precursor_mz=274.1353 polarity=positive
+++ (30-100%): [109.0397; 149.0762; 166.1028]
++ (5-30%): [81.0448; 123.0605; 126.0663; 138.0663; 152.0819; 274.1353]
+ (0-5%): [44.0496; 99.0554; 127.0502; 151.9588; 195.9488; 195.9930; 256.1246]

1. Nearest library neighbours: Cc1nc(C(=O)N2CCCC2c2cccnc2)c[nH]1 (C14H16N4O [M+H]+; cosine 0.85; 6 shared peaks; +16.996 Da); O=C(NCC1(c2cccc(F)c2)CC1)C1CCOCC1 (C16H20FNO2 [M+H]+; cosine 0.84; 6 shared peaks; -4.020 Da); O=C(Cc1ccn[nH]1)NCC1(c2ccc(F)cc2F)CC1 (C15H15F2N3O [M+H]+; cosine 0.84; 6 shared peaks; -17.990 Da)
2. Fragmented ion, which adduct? [M+H]+
3. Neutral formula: C15H16FN3O
4. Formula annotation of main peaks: 166.1028 C10H13FN+, 152.0819 C7H10N3O+, 149.0762 C10H10F+, 138.0663 C6H8N3O+, 126.0663 C5H8N3O+, 123.0605 C8H8F+, 109.0397 C5H5N2O+, 81.0448 C4H5N2+
5. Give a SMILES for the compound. CC1(c2ccc(F)cc2)CC1NC(=O)Cc1ccn[nH]1
6. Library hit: N-[2-(4-fluorophenyl)-2-methylcyclopropyl]-2-(1H-pyrazol-5-yl)acetamide
7. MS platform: Orbitrap ID-X
8. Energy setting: NCE 20%
